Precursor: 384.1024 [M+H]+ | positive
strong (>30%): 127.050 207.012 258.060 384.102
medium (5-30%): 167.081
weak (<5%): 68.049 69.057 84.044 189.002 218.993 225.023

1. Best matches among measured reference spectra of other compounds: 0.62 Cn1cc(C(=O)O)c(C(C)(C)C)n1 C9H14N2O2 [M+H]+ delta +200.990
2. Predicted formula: C16H18FN3O5S
3. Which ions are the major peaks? 258.060 C11H13FNO3S+, 189.002 C7H6FO3S+, 167.081 C8H11N2O2+, 127.050 C5H7N2O2+, 84.044 C4H6NO+
4. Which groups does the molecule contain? methoxy, sulfonamide, benzene ring, pyrrolidine, aryl fluoride
5. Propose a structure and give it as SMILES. COc1cncc(OC2CCN(S(=O)(=O)c3cc(F)ccc3OC)C2)n1
6. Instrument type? Orbitrap ID-X
7. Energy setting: NCE 20
